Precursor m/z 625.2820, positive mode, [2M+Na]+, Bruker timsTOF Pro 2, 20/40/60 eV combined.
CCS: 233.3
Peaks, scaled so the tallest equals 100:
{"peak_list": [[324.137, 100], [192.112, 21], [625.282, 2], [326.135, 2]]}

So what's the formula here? C13H23N3O3S. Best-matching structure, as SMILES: CC1(CS(=O)(=O)N2CCCC(N3CCNC3=O)C2)CC1.
